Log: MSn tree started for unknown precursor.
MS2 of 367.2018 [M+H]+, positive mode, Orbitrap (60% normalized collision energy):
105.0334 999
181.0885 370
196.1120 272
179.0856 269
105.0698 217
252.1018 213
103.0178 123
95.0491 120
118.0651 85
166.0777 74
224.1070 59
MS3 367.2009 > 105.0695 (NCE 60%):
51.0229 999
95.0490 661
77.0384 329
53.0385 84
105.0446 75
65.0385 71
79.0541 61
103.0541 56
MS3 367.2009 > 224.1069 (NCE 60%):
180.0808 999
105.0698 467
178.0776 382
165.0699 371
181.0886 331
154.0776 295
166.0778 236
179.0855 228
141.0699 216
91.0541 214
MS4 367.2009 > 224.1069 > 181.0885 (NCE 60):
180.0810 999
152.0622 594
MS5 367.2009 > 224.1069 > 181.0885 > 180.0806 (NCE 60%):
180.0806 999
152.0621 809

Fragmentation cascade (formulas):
C22H27N2O3+ -(C14H18N2O3)-> C8H9+
C22H27N2O3+ -(C7H13NO2)-> C15H14NO+ -(C2H3O)-> C13H11N+ -(H)-> C13H10N+
1. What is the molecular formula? C22H26N2O3
2. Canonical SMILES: COCC1CCN(C(=O)c2ccc(C(=O)NCc3cccc(C)c3)cc2)C1
